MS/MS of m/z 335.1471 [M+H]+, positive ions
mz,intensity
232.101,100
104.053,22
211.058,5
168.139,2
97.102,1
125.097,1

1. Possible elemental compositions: C14H26N2O3S2 (+4.0 ppm), C10H22F3N4O3P (+5.0 ppm), C9H19ClN10O2 (+5.2 ppm); 58 CHNOPSFCl formulas within 10 ppm
2. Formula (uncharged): C14H26N2O3S2
3. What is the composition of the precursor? C14H27N2O3S2+
4. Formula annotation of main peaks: 232.101 C10H18NO3S+, 104.053 C4H10NS+
5. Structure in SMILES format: CC1(C)CC(CC(=O)NCCS(=O)(=O)N2CCSCC2)C1
6. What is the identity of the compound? 2-(3,3-dimethylcyclobutyl)-N-[2-(thiomorpholine-4-sulfonyl)ethyl]acetamide
7. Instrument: Bruker timsTOF Pro 2
8. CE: 20 eV
9. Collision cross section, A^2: 184.1
